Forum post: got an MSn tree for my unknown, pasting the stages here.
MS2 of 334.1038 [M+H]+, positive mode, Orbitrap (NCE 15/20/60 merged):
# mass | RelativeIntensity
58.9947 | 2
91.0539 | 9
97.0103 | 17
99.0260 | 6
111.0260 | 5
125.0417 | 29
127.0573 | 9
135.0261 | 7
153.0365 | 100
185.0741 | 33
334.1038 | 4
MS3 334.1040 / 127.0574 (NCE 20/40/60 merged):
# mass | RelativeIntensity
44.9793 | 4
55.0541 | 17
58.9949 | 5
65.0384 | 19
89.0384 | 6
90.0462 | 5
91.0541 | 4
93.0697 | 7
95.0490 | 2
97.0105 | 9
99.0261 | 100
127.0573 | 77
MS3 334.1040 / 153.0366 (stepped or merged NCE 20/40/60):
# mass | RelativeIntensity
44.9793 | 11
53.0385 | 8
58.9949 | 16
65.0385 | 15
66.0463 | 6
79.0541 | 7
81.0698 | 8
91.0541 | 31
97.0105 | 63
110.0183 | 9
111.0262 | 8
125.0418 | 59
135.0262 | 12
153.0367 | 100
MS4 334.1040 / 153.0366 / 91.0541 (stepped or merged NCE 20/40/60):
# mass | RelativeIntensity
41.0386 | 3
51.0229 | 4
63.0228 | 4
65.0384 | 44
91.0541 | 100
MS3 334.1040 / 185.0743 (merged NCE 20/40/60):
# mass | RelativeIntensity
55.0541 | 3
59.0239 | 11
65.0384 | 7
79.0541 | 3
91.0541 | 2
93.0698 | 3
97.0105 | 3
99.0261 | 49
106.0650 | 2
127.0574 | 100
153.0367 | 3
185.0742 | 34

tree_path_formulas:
C16H20N3OS2+, minus C9H9N3OS gives C7H11S+
C16H20N3OS2+, minus C8H11N3S gives C8H9OS+, minus CH2OS gives C7H7+
C16H20N3OS2+, minus C8H7NS gives C8H13N2OS+
Formula: C16H19N3OS2
Smiles: CCc1c(C(=O)NNC(=S)NCc2ccccc2)csc1C
